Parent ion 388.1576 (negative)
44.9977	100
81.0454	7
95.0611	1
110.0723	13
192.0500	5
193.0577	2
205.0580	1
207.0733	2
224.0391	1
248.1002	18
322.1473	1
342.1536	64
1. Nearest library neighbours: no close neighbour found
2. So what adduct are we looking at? [M+HCOO]-
3. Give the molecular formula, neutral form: C18H19F2N5
4. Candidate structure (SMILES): C1Cc2nc(-c3ccc(F)cc3F)cn2CC1NCc1[nH]ncc1C
5. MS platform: Orbitrap ID-X, MSn scans merged into one pseudo-MS2
6. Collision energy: merged NCE 15/20/40/60
